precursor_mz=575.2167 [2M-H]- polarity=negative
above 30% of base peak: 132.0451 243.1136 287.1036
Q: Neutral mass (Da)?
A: 288.1110
Q: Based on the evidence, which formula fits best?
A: C15H16N2O4
Q: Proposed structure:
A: Cc1ccc2oc(C(=O)N3CCCC(C(=O)O)C3)cc2n1
Q: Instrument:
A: Bruker timsTOF Pro 2
Q: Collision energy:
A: 40 eV
Q: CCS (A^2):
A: 229.0
